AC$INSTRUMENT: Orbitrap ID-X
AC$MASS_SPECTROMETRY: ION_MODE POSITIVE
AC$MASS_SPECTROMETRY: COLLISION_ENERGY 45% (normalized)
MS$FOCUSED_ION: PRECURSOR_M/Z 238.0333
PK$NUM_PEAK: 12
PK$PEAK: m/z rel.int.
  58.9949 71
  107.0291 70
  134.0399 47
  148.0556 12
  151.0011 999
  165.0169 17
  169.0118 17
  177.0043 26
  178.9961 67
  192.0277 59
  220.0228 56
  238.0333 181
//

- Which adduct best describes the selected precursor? [M+H]+
- Monoisotopic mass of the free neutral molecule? 237.0260
- What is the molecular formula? C11H8FNO2S
- Ring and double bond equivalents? 8
- Write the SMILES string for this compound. Cc1nc(C(=O)O)c(-c2ccc(F)cc2)s1
